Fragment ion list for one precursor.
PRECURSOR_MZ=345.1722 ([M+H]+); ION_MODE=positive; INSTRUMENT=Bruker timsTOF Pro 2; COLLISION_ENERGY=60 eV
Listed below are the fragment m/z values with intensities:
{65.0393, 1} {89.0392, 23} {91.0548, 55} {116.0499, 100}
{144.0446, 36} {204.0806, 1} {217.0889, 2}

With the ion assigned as [M+H]+, the free molecule has mass 345.1722 - 1.0073 = 344.1649.
At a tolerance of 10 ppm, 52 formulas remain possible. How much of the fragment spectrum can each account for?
C18H21FN4O2 +0.2 ppm, 100%
C19H25N2O2P -1.3 ppm, 100%
C11H21FN10S -1.8 ppm, 99%
C20H25ClN2O -1.8 ppm, 99%
C21H20N4O +3.5 ppm, 100%
Fragment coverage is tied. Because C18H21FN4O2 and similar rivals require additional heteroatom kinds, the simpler C21H20N4O is chosen (+3.5 ppm; RDBE 14).
Which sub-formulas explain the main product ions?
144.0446 C9H6NO+, loss of C12H15N3
116.0499 C8H6N+, loss of C13H15N3O
91.0548 C7H7+, loss of C14H14N4O; benzyl/tropylium
89.0392 C7H5+, loss of C14H16N4O
Putative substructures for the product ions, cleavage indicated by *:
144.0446 *C(=O)c1cc2ccccn2c1
116.0499 *c1cc2ccccn2c1
91.0548 *Cc1ccccc1
89.0392 *Cc1ccccc1
Top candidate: N-[(1-benzyl-1H-imidazol-2-yl)methyl]-N-methylindolizine-2-carboxamide, C21H20N4O, SMILES C(c1ccccc1)n1ccnc1CN(C)C(=O)c1cc2ccccn2c1
